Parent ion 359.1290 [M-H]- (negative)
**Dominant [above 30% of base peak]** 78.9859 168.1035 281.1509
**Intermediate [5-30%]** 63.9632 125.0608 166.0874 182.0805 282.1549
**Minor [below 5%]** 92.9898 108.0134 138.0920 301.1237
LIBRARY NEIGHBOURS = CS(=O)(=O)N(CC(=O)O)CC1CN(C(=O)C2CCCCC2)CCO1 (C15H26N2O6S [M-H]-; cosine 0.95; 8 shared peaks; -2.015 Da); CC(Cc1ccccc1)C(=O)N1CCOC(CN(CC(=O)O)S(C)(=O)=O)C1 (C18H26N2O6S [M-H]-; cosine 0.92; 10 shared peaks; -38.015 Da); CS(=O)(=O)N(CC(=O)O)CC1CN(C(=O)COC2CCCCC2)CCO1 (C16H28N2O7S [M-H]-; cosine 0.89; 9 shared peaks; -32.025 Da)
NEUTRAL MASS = 360.1355
FORMULA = C15H24N2O6S
FRAGMENTS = 281.1509 C14H21N2O4-, 168.1035 C9H14NO2-, 166.0874 C9H12NO2-, 125.0608 C7H9O2-, 108.0134 C2H6NO2S-, 78.9859 CH3O2S-, 63.9632 O2S-
GROUPS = carboxylic acid; amide; sulfonamide; morpholine
SMILES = CS(=O)(=O)N(CC(=O)O)CC1CN(C(=O)C2CC2C2CC2)CCO1
INSTRUMENT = Bruker timsTOF Pro 2
COLLISION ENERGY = 40 eV
CCS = 180.5
